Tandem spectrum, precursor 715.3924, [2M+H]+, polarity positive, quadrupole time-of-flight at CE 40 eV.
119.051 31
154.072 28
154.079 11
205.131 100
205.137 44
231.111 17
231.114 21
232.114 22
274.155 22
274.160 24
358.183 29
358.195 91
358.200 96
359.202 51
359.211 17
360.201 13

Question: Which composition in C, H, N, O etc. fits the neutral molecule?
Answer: C17H23N7O2
Question: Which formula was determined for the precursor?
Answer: C34H47N14O4+
Question: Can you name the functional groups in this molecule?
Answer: amide, urea, benzene ring, piperazine
Question: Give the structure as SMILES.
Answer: Cc1ccc(C(=O)N2CCN(C(=O)NC(C)c3nnnn3C)CC2)cc1
Question: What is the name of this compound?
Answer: N-[1-(1-methyl-1H-1,2,3,4-tetrazol-5-yl)ethyl]-4-(4-methylbenzoyl)piperazine-1-carboxamide
